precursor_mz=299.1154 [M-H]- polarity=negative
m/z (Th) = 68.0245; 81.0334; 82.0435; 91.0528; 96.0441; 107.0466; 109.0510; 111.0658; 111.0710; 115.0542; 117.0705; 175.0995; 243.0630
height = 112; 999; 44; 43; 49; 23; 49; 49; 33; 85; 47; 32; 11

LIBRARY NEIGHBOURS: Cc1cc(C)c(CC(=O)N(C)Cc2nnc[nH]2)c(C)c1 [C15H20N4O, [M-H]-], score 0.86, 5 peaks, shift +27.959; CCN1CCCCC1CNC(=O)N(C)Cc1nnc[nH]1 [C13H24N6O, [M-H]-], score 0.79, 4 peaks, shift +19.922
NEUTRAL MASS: 300.1222
CANDIDATE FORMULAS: C15H16N4O3 (+1.5 ppm), C13H18F2N4S (+2.2 ppm), C15H16F4N2 (-7.6 ppm), C8H21FN6OS2 (+8.2 ppm); 36 CHNOPSFCl formulas within 10 ppm
FORMULA: C15H16N4O3
FRAGMENTS: 115.0542 C9H7-; 81.0334 C5H5O-; 68.0245 C2H2N3-
SMILES: n1nc[nH]c1CN(C)C(=O)C1(C)Cc2ccccc2C(=O)O1
INSTRUMENT: Bruker timsTOF Pro 2
COLLISION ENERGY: 60 eV
CCS: 166.7
